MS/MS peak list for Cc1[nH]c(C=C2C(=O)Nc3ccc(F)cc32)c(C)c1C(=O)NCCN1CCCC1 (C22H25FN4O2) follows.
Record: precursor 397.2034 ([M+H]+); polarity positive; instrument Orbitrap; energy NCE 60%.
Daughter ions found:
70.0649   6%
98.0962   17%
114.0911   19%
189.0460   7%
210.0717   6%
214.0665   11%
227.0982   8%
238.0667   30%
255.0932   28%
282.1045   7%
283.0885   100%
